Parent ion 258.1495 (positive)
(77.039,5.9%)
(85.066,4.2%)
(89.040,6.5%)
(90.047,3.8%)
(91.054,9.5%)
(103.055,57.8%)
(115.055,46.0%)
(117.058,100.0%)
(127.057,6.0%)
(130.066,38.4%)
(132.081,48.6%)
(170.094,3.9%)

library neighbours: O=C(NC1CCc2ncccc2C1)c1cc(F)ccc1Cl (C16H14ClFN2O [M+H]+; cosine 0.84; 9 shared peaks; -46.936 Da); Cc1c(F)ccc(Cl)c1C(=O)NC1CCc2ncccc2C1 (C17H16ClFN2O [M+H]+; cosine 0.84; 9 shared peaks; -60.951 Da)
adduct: [M+H-NH3]+
candidate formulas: C16H22N2O2 (+2.4 ppm), C14H27O3P (-3.7 ppm), C9H19FN8O (+8.0 ppm), C13H26N2O2S (-9.9 ppm); 9 CHNOPSFCl formulas within 10 ppm
formula: C16H22N2O2
smiles: COC1(CC(=O)NC2Cc3ccccc3C2N)CCC1
instrument: Bruker timsTOF Pro 2
collision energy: 60 eV
ccs: 158.5
